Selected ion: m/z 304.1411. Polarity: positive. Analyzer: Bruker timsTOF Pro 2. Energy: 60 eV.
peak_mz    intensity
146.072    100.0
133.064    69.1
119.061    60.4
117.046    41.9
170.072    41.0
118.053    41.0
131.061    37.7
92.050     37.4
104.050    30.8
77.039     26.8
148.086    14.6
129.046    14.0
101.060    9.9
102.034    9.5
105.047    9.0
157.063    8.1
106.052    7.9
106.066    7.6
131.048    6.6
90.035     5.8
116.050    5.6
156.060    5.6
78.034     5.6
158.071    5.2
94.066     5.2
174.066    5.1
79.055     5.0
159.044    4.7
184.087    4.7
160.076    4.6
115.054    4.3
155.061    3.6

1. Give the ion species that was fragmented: [M+H]+
2. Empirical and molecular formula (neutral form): C14H17N5O3
3. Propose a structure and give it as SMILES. n1ncn(-c2cccc(NC(=O)C3OCCOC3C)c2C)n1
